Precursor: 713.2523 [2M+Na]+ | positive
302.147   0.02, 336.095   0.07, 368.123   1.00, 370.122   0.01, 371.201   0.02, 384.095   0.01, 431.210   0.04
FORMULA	C17H19N3O5
RDBE	10
SMILES	COC(=O)c1[nH]c(C)cc1NC(=O)CNC(=O)Cc1ccc(O)cc1
INSTRUMENT	Bruker timsTOF Pro 2
COLLISION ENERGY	stepped 20/40/60 eV
CCS	254.8
